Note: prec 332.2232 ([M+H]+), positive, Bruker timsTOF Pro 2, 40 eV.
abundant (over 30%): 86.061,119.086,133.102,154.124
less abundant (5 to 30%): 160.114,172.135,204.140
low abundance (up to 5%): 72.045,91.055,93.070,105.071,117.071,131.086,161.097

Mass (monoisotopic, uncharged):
331.2147
Best-matching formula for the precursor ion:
C20H30NO3+
Assign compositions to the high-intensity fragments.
204.140 C13H18NO+, 154.124 C9H16NO+, 133.102 C10H13+, 119.086 C9H11+, 86.061 C4H8NO+
What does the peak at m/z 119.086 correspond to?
C9H11+
How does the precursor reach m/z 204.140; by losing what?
C7H12O2
Notable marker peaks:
91.055 = benzyl/tropylium
MolecularFormula:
C20H29NO3
Calc. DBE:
7
What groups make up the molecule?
amide, alcohol, benzene ring, morpholine
Can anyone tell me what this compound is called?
3-(3,5-dimethylphenyl)-1-[3-(2-hydroxycyclopentyl)morpholin-4-yl]propan-1-one
Inferred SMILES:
Cc1cc(C)cc(CCC(=O)N2CCOCC2C2CCCC2O)c1
